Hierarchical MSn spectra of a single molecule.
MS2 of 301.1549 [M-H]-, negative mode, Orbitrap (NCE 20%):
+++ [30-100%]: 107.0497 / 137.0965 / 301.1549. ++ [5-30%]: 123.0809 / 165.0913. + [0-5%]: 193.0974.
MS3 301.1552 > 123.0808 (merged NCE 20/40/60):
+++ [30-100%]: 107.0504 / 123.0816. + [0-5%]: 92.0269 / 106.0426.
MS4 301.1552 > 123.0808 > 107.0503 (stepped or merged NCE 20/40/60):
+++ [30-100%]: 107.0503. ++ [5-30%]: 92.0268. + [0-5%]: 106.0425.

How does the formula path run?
C17H21N2O3- -(C9H10N2O2)-> C8H11O- -(CH4)-> C7H7O-
{"formula": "C17H22N2O3", "smiles": "N(NC(=O)COc1ccccc1C)=C1CC(=O)CC(C)(C)C1"}
